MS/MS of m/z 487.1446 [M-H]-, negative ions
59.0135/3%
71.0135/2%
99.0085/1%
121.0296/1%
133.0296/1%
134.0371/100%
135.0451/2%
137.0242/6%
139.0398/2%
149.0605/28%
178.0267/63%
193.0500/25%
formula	C21H28O13
precursor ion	C21H27O13-
smiles	COc1cc(C=CC(=O)O)ccc1OC1OC(CO)C(O)C(O)C1OC1OCC(O)(CO)C1O
instrument	Orbitrap ID-X
collision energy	60% (normalized)
